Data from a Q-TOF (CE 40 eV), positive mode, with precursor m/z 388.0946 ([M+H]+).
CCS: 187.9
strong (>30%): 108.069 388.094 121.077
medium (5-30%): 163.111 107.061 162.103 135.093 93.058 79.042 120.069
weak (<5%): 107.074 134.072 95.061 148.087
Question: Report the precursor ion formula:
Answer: C16H17F3N3O3S+
Question: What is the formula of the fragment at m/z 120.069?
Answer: C7H8N2+
Question: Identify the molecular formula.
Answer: C16H16F3N3O3S
Question: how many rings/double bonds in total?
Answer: 9
Question: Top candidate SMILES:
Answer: O=S(=O)(c1ccc(OC(F)(F)F)cc1)N1CCN(c2ccncc2)CC1
